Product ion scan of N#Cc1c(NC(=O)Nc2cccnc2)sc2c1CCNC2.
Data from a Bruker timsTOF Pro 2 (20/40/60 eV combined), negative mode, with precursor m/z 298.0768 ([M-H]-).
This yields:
```text
<136.011, 111> (C6H4N2S-)
<144.056, 83>
<148.051, 121>
<149.018, 1000> (C7H5N2S-)
<151.034, 272> (C7H7N2S-)
<161.019, 86> (C8H5N2S-)
<178.046, 282> (C8H8N3S-)
```
CCS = 168.3
